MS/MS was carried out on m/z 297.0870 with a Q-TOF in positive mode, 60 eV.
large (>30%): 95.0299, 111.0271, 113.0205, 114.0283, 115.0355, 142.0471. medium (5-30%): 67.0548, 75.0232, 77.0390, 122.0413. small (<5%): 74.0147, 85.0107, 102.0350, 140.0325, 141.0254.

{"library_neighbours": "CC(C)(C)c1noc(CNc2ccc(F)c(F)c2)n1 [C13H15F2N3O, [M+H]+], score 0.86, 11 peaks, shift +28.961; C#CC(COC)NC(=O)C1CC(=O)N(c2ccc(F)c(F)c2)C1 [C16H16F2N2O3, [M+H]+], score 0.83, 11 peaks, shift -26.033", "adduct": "[M+H]+", "candidate_formulas": "C14H14F2N2OS (+0.8 ppm), C13H16ClF3O2 (+2.1 ppm), C9H12N8O2S (-2.3 ppm); 51 CHNOPSFCl formulas within 10 ppm", "formula": "C14H14F2N2OS", "fragments": "142.0471 C7H6F2N+, 115.0355 C6H5F2+, 114.0283 C6H4F2+", "smiles": "O=C(CNc1cc(F)cc(F)c1)NCCc1cccs1", "name": "2-[(3,5-difluorophenyl)amino]-N-[2-(thiophen-2-yl)ethyl]acetamide"}
